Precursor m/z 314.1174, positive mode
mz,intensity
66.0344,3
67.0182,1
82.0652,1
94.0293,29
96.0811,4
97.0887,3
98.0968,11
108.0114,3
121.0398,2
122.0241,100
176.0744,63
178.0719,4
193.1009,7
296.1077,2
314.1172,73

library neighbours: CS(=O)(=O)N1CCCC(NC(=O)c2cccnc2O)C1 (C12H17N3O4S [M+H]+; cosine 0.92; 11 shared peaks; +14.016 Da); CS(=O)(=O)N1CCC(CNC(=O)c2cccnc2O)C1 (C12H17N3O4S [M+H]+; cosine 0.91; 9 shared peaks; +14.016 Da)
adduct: [M+H]+
candidate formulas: C13H19N3O4S (+1.6 ppm), C11H21F2N3OS2 (+2.3 ppm), C14H12FN7O (+4.4 ppm), C12H22Cl2FN3O (-7.3 ppm); 47 CHNOPSFCl formulas within 10 ppm
formula: C13H19N3O4S
fragments: 193.1009 C7H17N2O2S+, 176.0744 C7H14NO2S+, 122.0241 C6H4NO2+, 98.0968 C6H12N+, 94.0293 C5H4NO+
smiles: CS(=O)(=O)N1CCC(CNC(=O)c2cccnc2O)CC1
instrument: Bruker timsTOF Pro 2
collision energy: 20/40/60 eV combined
ccs: 166.4
